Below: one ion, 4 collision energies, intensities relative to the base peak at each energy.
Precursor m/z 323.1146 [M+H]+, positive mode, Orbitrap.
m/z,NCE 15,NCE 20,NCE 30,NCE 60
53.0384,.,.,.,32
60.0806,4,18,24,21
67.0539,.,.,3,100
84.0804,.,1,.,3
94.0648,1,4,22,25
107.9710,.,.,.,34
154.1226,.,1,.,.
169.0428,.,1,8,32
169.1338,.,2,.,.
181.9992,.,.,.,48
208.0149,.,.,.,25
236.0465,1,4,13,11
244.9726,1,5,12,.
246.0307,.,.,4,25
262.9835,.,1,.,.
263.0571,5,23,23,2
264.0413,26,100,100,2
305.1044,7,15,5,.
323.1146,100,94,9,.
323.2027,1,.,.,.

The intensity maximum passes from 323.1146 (C12H18F3N4OS+) at low energy to 67.0539 (C5H7+) at high energy.
1. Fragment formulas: 305.1044 C12H16F3N4S+, 264.0413 C9H9F3N3OS+, 263.0571 C9H10F3N4S+, 246.0307 C9H7F3N3S+, 236.0465 C8H9F3N3S+, 208.0149 C6H5F3N3S+, 181.9992 C4H3F3N3S+, 94.0648 C6H8N+
2. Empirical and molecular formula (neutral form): C12H17F3N4OS
3. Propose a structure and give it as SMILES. CCCNC(=O)C1CCCN(c2nc(C(F)(F)F)ns2)C1
